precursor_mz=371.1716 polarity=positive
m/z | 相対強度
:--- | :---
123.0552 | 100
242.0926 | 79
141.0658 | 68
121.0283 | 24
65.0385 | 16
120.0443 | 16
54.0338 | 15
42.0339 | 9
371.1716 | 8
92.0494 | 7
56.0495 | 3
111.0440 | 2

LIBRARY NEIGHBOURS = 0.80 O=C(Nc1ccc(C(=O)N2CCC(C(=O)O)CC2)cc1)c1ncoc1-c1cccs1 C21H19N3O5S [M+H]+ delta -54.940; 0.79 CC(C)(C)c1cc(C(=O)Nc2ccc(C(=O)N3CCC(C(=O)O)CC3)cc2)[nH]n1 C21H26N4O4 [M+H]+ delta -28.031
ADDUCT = [M+H]+
NEUTRAL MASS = 370.1641
CANDIDATE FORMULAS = C19H22N4O4 (+0.6 ppm), C13H23N8O3P (+3.4 ppm), C21H29Cl2F (+3.5 ppm), C14H31ClN4OS2 (+4.2 ppm); 39 CHNOPSFCl formulas within 5 ppm
FORMULA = C19H22N4O4
FRAGMENTS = 242.0926 C13H12N3O2+, 123.0552 C6H7N2O+, 121.0283 C7H5O2+, 120.0443 C7H6NO+, 92.0494 C6H6N+, 65.0385 C5H5+, 54.0338 C3H4N+, 42.0339 C2H4N+
SMILES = Cc1cc(C(=O)Nc2ccc(C(=O)N3CCC(C(=O)O)CC3)cc2)nn1C
INSTRUMENT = Orbitrap ID-X, MSn scans merged into one pseudo-MS2
COLLISION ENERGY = stepped or merged NCE 20/30/40/60
